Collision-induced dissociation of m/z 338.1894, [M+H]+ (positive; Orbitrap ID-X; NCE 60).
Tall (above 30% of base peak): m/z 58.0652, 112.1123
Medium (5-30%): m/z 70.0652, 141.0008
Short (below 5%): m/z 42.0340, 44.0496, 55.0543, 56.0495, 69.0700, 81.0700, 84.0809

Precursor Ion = C17H28N3O2S+
Fragments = 141.0008 C6H5O2S+; 112.1123 C7H14N+; 84.0809 C5H10N+; 70.0652 C4H8N+; 58.0652 C3H8N+
Diagnostic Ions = 84.0809 = tetrahydropyridinium (piperidine type)
Formula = C17H27N3O2S
Groups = amide, methoxy, tertiary amine, piperidine, piperazine, thiophene
Smiles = COc1ccsc1C(=O)N1CCN(CC2CCCCN2C)CC1
